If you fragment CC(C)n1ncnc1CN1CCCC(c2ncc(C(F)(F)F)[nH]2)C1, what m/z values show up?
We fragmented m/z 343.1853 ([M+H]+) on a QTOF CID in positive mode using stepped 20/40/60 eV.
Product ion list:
232.107 / 999 | 343.186 / 577 | 163.049 / 335 | 143.042 / 120
189.064 / 88 | 96.082 / 68 | 169.058 / 31
Collision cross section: 173.0
